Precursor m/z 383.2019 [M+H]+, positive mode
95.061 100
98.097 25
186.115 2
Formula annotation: C20H26N6S. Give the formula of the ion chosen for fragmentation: C20H27N6S+. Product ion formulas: 98.097 C6H12N+, 95.061 C5H7N2+. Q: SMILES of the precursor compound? Cn1ccnc1CSc1nnc(CN2CCCCC2)n1Cc1ccccc1. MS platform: Bruker timsTOF Pro 2. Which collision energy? 40 eV. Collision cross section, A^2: 194.9.
